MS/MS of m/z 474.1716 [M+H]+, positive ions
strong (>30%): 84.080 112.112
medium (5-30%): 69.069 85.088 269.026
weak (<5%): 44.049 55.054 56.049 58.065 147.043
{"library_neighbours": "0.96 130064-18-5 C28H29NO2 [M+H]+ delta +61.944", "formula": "C28H27NO4S", "precursor_ion": "C28H28NO4S+", "fragments": "269.026 C15H9O3S+; 147.043 C9H7O2+; 112.112 C7H14N+; 85.088 C5H11N+; 84.080 C5H10N+; 69.069 C5H9+; 58.065 C3H8N+; 56.049 C3H6N+", "rdbe": "16", "class": "Carbonyl compounds", "smiles": "c1(O)ccc(-c2sc3cc(O)ccc3c2C(=O)c2ccc(OCCN3CCCCC3)cc2)cc1", "name": "raloxifene", "instrument": "Orbitrap ID-X", "collision_energy": "NCE 45%"}
